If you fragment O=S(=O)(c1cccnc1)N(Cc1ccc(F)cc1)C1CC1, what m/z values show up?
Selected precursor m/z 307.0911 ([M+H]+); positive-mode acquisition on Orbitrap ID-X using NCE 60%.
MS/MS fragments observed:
[53.039] 4 = C4H5+
[68.049] 4 = C4H6N+
[79.042] 92 = C5H5N+
[80.049] 18 = C5H6N+
[83.029] 3
[96.044] 8
[105.057] 2 = C7H7N+
[106.065] 29 = C7H8N+
[107.073] 8
[109.045] 100 = C7H6F+
[111.031] 5
[123.060] 4
[144.011] 11 = C5H6NO2S+
[147.061] 3 = C10H8F+
[150.071] 2 = C9H9FN+
[164.087] 7 = C10H11FN+
